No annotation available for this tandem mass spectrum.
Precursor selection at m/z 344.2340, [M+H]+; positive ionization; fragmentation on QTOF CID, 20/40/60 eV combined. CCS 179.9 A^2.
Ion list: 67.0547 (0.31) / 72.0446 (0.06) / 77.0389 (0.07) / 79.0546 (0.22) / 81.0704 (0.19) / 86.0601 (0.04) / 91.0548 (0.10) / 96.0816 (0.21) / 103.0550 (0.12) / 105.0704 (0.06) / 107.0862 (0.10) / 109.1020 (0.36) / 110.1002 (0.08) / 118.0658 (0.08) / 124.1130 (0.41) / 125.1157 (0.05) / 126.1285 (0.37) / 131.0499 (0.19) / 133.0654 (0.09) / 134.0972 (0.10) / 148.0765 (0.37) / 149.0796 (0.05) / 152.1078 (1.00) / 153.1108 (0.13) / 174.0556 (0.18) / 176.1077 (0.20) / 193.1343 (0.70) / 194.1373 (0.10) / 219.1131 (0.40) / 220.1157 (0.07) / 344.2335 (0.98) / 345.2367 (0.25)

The [M+H]+ assignment implies a neutral mass of 344.2340 - 1.0073 = 343.2267 Da.
21 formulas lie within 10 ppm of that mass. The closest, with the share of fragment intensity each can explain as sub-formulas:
C17H30FN3O3 -1.2 ppm, 65%
C20H29N3O2 +2.2 ppm, 89%
C15H30ClN7 +4.7 ppm, 70%
C13H26FN9O +6.7 ppm, 84%
Fragment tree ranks C20H29N3O2 first (+2.2 ppm, RDBE 8).
Candidate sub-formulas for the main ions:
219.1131 C12H15N2O2+, loss of C8H15N
193.1343 C11H17N2O+, loss of C9H13NO
152.1078 C9H14NO+, loss of C11H16N2O
148.0765 C9H10NO+, loss of C11H20N2O
126.1285 C8H16N+, loss of C12H14N2O2
124.1130 C8H14N+, loss of C12H16N2O2
109.1020 C8H13+, loss of C12H17N3O2
Spectrum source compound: CN(C)C(=O)c1cccc(CCNC(=O)N2CCCC2C2CCC2)c1, C20H29N3O2.
